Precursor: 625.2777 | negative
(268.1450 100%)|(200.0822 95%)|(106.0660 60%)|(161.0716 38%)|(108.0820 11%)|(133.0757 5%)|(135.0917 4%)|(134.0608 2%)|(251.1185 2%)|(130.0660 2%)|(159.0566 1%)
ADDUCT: [2M-H]-
NEUTRAL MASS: 313.1426
FORMULA: C17H19N3O3
FRAGMENTS: 268.1450 C16H18N3O-, 200.0822 C11H10N3O-, 106.0660 C7H8N-
NAME: 2-[3-(1-cyclopentyl-1H-pyrazole-3-amido)phenyl]acetic acid
SMILES: O=C(O)Cc1cccc(NC(=O)c2ccn(C3CCCC3)n2)c1
INSTRUMENT: Bruker timsTOF Pro 2
COLLISION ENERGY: 60 eV
CCS: 243.0
